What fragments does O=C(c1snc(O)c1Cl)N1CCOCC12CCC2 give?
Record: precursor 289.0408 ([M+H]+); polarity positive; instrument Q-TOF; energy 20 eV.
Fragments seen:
* 110.097 0.022
* 160.958 0.022
* 161.941 0.163
* 204.984 1.000
* 205.968 0.083
* 222.994 0.040
* 289.042 0.093
